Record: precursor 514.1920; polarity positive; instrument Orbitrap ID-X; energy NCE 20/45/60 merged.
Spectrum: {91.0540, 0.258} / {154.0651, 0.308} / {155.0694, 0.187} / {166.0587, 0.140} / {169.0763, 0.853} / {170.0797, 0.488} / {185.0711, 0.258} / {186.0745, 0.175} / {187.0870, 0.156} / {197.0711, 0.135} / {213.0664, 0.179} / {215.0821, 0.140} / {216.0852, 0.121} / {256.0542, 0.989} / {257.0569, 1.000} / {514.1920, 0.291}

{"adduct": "[M+Na]+", "diagnostic_ions": "91.0540 = benzyl/tropylium", "formula": "C22H29N5O8", "smiles": "CCOC(=O)C=CC(=O)N(CC(N)=O)NC(=O)C(C)NC(=O)C(C)NC(=O)OCc1ccccc1"}
